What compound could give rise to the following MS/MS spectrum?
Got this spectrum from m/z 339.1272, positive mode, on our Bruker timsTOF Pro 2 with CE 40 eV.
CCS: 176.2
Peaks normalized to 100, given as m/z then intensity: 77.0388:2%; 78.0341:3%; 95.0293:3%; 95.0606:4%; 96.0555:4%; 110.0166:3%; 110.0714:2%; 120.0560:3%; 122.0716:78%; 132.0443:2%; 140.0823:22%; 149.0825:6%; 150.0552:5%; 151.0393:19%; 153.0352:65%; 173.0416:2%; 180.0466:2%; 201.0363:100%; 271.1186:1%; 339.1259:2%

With [M+H]+ as the ion type, we get M = 339.1272 - 1.0073 = 338.1199.
Formula: C15H16F2N4O3, +2.6 ppm, RDBE 9 (one of 69 candidates at 10 ppm).
Explained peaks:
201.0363 C9H7F2O3+, loss of C6H10N4
151.0393 C8H7O3+, loss of C7H10F2N4
150.0552 C8H8NO2+, loss of C7H9F2N3O
149.0825 C7H9N4+, loss of C8H8F2O3
122.0716 C6H8N3+, loss of C9H9F2NO3
96.0555 C4H6N3+, loss of C11H11F2NO3
95.0606 C5H7N2+, loss of C10H10F2N2O3
Rough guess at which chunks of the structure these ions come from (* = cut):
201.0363 *C(=O)c1ccc(OC)cc1OC(F)F
151.0393 *Oc1cc(OC)ccc1C(*)=O
150.0552 *NC(=O)c1ccc(OC)cc1*
122.0716 *C1CCc2ncnn2C1
In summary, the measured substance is COc1ccc(C(=O)NC2CCc3ncnn3C2)c(OC(F)F)c1, of composition C15H16F2N4O3.
